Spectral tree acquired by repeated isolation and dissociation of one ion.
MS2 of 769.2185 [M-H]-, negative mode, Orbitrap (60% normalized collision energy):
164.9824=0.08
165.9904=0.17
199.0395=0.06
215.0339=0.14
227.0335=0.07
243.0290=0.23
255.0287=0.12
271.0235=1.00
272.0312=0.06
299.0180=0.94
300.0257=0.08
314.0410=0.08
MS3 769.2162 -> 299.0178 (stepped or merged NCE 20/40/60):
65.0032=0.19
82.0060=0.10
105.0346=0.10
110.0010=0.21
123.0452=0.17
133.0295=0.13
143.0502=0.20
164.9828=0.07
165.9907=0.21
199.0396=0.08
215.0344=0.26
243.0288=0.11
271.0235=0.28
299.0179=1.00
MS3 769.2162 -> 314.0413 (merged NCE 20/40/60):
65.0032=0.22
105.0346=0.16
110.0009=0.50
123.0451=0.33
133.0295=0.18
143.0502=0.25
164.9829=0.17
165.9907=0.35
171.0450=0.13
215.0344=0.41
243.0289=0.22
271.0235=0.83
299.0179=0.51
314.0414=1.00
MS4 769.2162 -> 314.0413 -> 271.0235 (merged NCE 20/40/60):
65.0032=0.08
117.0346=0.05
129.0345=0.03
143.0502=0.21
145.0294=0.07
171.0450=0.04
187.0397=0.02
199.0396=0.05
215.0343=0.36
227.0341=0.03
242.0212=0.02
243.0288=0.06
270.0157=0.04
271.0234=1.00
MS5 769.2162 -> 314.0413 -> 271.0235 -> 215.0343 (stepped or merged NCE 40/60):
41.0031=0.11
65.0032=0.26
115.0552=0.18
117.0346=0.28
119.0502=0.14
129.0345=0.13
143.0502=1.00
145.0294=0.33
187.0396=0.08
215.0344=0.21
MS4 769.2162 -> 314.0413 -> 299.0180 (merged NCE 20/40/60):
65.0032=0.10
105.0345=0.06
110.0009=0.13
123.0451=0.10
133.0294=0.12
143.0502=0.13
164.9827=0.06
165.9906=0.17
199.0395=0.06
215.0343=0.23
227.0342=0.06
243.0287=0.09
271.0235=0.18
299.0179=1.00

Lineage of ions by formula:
C34H41O20- -(C19H34O13)-> C15H7O7-
C34H41O20- -(C18H31O13)-> C16H10O7- -(C2H3O)-> C14H7O6- -(C2O2)-> C12H7O4-
C34H41O20- -(C18H31O13)-> C16H10O7- -(CH3)-> C15H7O7-
Q: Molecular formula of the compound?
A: C34H42O20
Q: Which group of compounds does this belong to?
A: Flavonoid glycosides
Q: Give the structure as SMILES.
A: COc1c(O)cc2oc(-c3ccc(O)cc3)c(OC3OC(COC4OC(C)C(O)C(O)C4O)C(O)C(O)C3OC3OC(C)C(O)C(O)C3O)c(=O)c2c1O
